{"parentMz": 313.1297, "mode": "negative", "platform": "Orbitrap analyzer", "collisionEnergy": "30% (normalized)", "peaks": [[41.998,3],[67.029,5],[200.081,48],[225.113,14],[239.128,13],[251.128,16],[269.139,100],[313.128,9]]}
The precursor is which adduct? [M-H]-. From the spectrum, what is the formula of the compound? C16H18N4O3. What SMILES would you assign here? Cc1cc(Nc2ccccc2C(=O)O)nc(N2CCOCC2)n1. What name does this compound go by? 2-((6-Methyl-2-morpholin-4-ylpyrimidin-4-yl)amino)benzoic acid.
